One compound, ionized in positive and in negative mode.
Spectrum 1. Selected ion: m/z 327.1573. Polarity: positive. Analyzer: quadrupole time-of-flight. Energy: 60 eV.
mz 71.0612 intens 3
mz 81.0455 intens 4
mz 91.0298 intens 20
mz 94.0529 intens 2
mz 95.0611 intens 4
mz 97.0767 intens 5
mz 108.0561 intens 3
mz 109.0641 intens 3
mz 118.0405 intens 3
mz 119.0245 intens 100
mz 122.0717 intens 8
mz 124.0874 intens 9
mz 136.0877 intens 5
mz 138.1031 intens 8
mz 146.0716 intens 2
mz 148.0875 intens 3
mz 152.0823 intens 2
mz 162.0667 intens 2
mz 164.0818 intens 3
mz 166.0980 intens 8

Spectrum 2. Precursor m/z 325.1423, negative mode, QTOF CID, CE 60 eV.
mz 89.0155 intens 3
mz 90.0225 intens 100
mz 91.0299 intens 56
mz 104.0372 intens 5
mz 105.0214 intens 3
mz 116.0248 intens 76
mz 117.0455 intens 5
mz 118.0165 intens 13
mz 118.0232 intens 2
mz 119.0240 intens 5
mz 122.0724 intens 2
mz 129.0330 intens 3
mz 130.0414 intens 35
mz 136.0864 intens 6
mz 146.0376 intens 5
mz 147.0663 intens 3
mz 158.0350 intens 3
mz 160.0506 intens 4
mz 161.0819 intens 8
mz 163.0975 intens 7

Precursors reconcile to 326.1500 from 327.1573 as [M+H]+; 326.1496 from 325.1423 as [M-H]-.
Q: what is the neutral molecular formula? C16H18N6O2. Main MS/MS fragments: from the [M-H]- precursor, 161.0819 C8H9N4-, 130.0414 C7H4N3-, 116.0248 C6H2N3-, 91.0299 C5H3N2-, 90.0225 C5H2N2-. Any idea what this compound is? 4-{2-[2-(dimethylamino)pyrimidin-4-yl]morpholine-4-carbonyl}-1H-pyrrole-2-carbonitrile. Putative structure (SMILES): n1c(C2CN(C(=O)c3c[nH]c(C#N)c3)CCO2)ccnc1N(C)C.
